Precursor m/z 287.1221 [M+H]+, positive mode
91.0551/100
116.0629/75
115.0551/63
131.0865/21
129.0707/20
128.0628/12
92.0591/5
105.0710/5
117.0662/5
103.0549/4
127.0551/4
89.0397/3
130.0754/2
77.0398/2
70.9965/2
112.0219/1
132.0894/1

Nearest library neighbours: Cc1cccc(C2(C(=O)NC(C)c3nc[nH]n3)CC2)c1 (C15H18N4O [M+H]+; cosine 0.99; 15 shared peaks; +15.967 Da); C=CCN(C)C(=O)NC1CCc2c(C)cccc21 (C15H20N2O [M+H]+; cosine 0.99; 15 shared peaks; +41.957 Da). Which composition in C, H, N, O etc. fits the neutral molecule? C16H18N2OS. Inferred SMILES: Cc1cccc(C2(C(=O)NCc3csc(C)n3)CC2)c1. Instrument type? Bruker timsTOF Pro 2. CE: 60 eV. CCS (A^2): 172.2.
